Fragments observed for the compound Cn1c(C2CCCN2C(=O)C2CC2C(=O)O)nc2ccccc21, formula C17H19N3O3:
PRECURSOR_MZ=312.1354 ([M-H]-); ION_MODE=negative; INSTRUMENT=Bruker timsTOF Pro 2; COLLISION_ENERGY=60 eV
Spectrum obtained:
- over 30%: 142.0411 131.0607 117.0454 102.0353
- 5 to 30%: 184.0890 157.0767 156.0699 155.0610 143.0620 130.0526 129.0449 83.0505
CCS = 178.5
